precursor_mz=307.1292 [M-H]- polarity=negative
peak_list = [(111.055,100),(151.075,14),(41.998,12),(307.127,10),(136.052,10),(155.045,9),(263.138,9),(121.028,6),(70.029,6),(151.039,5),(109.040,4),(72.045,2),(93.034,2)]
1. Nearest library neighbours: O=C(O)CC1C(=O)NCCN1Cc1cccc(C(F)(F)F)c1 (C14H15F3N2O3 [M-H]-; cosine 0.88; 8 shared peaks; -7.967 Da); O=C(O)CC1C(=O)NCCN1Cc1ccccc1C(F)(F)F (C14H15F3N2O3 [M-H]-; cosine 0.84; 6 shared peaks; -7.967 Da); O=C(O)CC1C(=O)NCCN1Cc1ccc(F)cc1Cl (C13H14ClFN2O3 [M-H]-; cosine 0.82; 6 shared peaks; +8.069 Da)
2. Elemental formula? C15H20N2O5
3. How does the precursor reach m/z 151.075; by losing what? C6H8N2O3
4. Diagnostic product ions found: 41.998 = cyanate
5. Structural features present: carboxylic acid; lactam; methoxy; tertiary amine; benzene ring; piperazine
6. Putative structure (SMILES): COc1cc(CN2CCNC(=O)C2CC(=O)O)cc(OC)c1
7. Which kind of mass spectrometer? Orbitrap ID-X
8. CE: merged NCE 20/30/60
